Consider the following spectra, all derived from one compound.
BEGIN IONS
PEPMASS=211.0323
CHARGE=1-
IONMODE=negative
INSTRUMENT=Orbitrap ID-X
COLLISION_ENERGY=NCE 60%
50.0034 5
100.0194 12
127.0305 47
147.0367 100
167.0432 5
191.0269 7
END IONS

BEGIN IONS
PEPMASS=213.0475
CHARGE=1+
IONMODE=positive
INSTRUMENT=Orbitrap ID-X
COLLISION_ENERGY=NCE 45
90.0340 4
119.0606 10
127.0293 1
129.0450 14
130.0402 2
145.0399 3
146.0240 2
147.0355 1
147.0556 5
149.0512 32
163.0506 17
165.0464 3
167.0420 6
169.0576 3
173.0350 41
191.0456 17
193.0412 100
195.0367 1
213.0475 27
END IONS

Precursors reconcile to 212.0396 from 211.0323 as [M-H]-, 212.0402 from 213.0475 as [M+H]+.
Q: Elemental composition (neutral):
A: C9H6F2N2O2
Q: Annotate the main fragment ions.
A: from the [M-H]- precursor, 191.0269 C9H4FN2O2-; 167.0432 C8H5F2N2-; 147.0367 C8H4FN2-; 127.0305 C8H3N2-; 100.0194 C7H2N-
Q: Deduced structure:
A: O=C(O)c1ccc2nc(C(F)F)[nH]c2c1
